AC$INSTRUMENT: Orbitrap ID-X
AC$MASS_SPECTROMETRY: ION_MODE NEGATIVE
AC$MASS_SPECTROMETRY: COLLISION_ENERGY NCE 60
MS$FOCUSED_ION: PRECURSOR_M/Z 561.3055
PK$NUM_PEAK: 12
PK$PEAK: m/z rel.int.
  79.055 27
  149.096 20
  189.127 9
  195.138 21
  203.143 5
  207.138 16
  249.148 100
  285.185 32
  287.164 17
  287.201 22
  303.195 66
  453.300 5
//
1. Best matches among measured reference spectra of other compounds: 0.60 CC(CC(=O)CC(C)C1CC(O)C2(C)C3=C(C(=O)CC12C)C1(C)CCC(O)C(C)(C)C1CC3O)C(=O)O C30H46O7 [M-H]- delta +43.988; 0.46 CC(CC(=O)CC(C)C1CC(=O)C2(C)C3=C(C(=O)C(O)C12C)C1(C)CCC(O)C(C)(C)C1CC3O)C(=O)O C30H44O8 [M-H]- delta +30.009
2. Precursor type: [M+HCOO]-
3. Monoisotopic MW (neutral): 516.3087
4. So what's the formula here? C30H44O7
5. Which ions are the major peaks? 303.195 C19H27O3-, 287.201 C19H27O2-, 285.185 C19H25O2-, 249.148 C15H21O3-, 79.055 C6H7-
6. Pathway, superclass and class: Terpenoids; Triterpenoids; Lanostane, Tirucallane and Euphane triterpenoids
7. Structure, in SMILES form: C(C(=O)CC(C)C1CC(=O)C2(C)C3=C(C(=O)CC12C)C1(C)CCC(O)C(C)(C)C1CC3O)C(C)C(=O)O
8. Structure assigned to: Ganoderic acid B
9. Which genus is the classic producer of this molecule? Ganoderma
